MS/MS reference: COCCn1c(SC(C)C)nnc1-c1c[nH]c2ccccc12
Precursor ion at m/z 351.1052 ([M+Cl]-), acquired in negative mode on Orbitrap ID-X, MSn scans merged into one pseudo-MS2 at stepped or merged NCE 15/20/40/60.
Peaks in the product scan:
"m/z","I","annotation"
"57.976","24",""
"127.043","4",""
"141.046","100",""
"155.049","6",""
"173.018","9",""
"214.032","19","C10H6N4S-"
"240.047","7",""
"241.055","10","C12H9N4S-"
"257.050","12","C12H9N4OS-"
"272.073","96","C13H12N4OS-"
"273.081","11","C13H13N4OS-"
"315.128","54","C16H19N4OS-"
